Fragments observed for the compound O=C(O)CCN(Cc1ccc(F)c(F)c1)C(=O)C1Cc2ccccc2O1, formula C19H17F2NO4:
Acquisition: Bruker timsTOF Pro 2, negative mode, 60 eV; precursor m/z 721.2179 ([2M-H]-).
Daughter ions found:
+ (<5%)	133.0296 [C8H5O2-] 245.0786 254.0637 [C12H10F2NO3-]
++ (5-30%)	119.0506 [C8H7O-] 147.0454 [C9H7O2-] 270.0727
+++ (>30%)	288.0843 [C16H12F2NO2-]
